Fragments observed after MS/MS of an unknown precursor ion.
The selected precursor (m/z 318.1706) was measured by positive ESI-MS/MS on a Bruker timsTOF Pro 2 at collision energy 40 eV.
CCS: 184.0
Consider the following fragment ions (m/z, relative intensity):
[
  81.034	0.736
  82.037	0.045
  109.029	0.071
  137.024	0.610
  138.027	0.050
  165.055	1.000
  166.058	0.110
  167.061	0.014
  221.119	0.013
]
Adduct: [M+H]+
Formula: C18H23NO4
Smiles: CCOc1cc(C(=O)NCc2ccco2)ccc1OCC(C)C
Name: 3-ethoxy-N-[(furan-2-yl)methyl]-4-(2-methylpropoxy)benzamide
